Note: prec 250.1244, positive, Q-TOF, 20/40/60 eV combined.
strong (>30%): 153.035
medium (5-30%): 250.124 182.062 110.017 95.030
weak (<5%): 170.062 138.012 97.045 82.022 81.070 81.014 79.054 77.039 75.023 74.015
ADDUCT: [M+H-CH3OH]+
NEUTRAL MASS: 281.1427
FORMULA: C15H20FNO3
PRECURSOR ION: C14H17FNO2+
DIAGNOSTIC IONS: 77.039 = phenyl
SMILES: COCC1(CCNC(=O)c2cc(F)ccc2OC)CC1
